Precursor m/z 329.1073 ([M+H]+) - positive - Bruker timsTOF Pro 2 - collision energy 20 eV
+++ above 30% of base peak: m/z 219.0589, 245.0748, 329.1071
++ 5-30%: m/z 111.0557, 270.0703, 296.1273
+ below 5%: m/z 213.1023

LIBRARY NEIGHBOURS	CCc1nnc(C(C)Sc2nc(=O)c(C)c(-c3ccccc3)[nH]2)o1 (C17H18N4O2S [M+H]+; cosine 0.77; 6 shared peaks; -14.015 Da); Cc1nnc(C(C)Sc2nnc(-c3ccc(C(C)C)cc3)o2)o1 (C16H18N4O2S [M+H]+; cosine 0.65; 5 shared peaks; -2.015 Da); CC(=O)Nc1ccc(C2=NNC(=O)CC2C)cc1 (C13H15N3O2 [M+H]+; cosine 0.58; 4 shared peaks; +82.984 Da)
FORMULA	C16H16N4O2S
FRAGMENTS	245.0748 C13H13N2OS+, 219.0589 C11H11N2OS+, 111.0557 C5H7N2O+
SMILES	Cc1nnc(C(C)Sc2nc(=O)c(C)c(-c3ccccc3)[nH]2)o1
NAME	5-methyl-2-{[1-(5-methyl-1,3,4-oxadiazol-2-yl)ethyl]sulfanyl}-6-phenyl-1,4-dihydropyrimidin-4-one
